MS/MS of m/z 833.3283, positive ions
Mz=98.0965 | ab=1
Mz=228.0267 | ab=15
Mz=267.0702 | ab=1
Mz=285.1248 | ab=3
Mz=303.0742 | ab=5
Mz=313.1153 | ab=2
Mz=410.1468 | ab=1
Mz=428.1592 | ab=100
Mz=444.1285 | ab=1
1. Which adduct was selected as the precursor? [2M+Na]+
2. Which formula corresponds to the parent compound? C23H23N3O4
3. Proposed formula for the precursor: C46H46N6NaO8+
4. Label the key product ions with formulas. 428.1592 C23H23N3NaO4+, 303.0742 C16H12N2NaO3+
5. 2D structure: CC(C)(C(=O)Nc1ccccc1)N(C(=O)CN1C(=O)c2ccccc2C1=O)C1CC1
6. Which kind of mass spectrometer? Bruker timsTOF Pro 2
7. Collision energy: 60 eV
8. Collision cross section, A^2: 267.5
